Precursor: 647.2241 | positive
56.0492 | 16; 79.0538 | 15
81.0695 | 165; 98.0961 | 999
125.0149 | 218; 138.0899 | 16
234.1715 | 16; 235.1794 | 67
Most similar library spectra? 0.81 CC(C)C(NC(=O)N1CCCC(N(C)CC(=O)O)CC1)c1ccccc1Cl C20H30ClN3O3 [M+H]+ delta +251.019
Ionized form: [M+H]+
Monoisotopic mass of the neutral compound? 646.2163
Best-fit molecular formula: C30H39ClN6O4S2
What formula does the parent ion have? C30H40ClN6O4S2+
Which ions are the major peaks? 125.0149 C7H6Cl+; 98.0961 C6H12N+; 81.0695 C6H9+
Seeing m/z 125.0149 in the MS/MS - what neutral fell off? C23H34N6O4S2
Which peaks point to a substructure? 125.0149 = chlorobenzyl
Anyone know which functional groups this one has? primary amine; sulfonamide; benzene ring; pyrimidine; aryl chloride
Suggested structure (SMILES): CNc1nccc(CN(C2CCC(N)CC2)S(=O)(=O)c2ccc(S(=O)(=O)N(Cc3ccc(Cl)cc3)C3CCCC3)cc2)n1
Library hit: Deltasonamide 2
Which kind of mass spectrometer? Orbitrap ID-X
Energy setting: 30% (normalized)
